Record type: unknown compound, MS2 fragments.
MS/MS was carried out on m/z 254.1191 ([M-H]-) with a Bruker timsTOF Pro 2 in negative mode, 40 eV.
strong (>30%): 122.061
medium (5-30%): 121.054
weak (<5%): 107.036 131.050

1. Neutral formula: C16H17NO2
2. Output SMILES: c1(CC(=O)Nc2ccc(C)cc2O)ccc(C)cc1
